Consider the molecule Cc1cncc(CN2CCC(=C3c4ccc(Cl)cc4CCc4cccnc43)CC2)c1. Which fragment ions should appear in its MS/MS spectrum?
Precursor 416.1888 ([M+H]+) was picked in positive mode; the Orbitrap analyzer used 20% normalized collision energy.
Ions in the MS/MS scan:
106.0650 2 C7H8N+
108.0806 44 C7H10N+
135.0916 10 C8H11N2+
258.1274 3 C19H16N+
259.1353 30 C19H17N+
282.1043 82 C18H17ClN+
294.1043 16 C19H17ClN+
309.1151 100 C19H18ClN2+
416.1888 43 C26H27ClN3+
